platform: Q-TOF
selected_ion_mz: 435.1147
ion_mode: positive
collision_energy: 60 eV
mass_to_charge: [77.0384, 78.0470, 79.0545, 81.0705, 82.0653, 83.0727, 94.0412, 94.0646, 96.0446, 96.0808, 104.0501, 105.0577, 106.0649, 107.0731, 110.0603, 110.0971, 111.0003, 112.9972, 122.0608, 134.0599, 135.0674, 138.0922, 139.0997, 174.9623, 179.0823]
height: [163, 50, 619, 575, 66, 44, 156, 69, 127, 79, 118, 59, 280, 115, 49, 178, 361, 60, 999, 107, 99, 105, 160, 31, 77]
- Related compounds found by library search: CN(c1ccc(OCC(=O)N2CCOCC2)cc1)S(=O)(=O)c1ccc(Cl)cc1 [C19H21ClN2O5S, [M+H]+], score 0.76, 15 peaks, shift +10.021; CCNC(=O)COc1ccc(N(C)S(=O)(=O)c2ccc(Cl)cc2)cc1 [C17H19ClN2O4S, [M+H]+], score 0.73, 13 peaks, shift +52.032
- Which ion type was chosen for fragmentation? [M+H-H2O]+
- MolecularFormula: C21H25ClN2O5S
- Elucidated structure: C1(O)CCC(NC(=O)COc2ccc(N(C)S(=O)(=O)c3ccc(Cl)cc3)cc2)CC1
- Proper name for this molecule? N-(4-hydroxycyclohexyl)-2-[4-(N-methyl-4-chlorobenzenesulfonamido)phenoxy]acetamide
